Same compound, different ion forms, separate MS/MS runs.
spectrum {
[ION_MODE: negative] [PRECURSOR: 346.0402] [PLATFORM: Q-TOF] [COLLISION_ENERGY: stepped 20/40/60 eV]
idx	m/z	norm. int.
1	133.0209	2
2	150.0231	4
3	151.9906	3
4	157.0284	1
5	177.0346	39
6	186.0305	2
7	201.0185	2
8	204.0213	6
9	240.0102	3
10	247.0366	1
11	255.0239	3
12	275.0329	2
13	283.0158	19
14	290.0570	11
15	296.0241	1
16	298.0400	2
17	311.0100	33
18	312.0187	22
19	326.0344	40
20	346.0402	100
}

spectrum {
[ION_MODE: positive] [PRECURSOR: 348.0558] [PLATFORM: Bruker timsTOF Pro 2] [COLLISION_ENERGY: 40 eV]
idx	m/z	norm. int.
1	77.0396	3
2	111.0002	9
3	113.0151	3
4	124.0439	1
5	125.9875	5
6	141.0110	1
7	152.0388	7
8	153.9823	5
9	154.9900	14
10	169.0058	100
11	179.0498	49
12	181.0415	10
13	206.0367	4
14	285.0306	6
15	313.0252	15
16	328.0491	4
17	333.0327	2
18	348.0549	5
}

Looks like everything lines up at 347.0475 from 346.0402 as [M-H]-, 347.0485 from 348.0558 as [M+H]+ neutral.
Composition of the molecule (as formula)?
C16H11ClFN3O3
For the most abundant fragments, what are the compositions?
from the [M+H]+ precursor, 328.0491 C16H11ClN3O3+; 313.0252 C15H8ClN3O3+; 154.9900 C7H4ClO2+; 111.0002 C6H4Cl+
What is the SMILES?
c1c(F)c(NC(=O)c2cc(Cl)ccc2OC)cc2c(=O)[nH]cnc12
